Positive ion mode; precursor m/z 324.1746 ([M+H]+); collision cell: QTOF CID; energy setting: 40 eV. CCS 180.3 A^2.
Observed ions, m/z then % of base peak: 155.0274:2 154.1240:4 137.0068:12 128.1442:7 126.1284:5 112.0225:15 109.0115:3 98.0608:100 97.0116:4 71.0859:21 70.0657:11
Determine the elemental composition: C16H25N3O2S
Which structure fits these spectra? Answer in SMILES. CC(C)CCN(C(=O)CC(NC(N)=O)c1cccs1)C1CC1
What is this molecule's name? 3-(carbamoylamino)-N-cyclopropyl-N-(3-methylbutyl)-3-(thiophen-2-yl)propanamide
